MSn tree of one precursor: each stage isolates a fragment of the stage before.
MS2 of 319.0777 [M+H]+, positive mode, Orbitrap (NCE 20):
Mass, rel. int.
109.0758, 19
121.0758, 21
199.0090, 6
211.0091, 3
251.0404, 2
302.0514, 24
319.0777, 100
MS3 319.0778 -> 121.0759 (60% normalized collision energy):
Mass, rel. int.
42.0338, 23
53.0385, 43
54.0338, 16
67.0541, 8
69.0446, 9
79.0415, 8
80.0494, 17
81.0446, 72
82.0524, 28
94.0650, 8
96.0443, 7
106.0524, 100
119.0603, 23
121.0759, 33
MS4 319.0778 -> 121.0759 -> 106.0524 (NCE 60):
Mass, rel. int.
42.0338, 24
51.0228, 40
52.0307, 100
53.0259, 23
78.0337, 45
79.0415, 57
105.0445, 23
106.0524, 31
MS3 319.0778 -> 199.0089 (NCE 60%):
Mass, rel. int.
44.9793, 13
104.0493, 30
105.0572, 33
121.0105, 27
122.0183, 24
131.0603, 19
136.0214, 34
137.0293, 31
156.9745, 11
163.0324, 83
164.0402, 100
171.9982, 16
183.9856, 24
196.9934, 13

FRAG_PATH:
C15H16ClN4S+ -(C8H7ClN2S)-> C7H9N2+ -(CH3)-> C6H6N2+
C15H16ClN4S+ -(C7H8N2)-> C8H8ClN2S+
1. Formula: C15H15ClN4S
2. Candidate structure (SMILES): Cc1ccc(Cl)c2sc(N3CC(Cn4ccnc4)C3)nc12
